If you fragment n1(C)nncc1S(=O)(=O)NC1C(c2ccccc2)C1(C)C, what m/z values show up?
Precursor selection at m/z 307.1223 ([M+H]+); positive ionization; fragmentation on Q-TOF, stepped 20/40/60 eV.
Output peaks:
peaks = [(84.0563,2,"C3H6N3+"),(91.0551,12,"C7H7+"),(105.0706,4,"C8H9+"),(115.0549,4,"C9H7+"),(117.0707,8,"C9H9+"),(128.0629,3,"C10H8+"),(129.0700,2,"C10H9+"),(130.0781,4,"C10H10+"),(145.1017,19,"C11H13+"),(163.0292,100),(307.1230,6,"C14H19N4O2S+")]
Collision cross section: 170.0
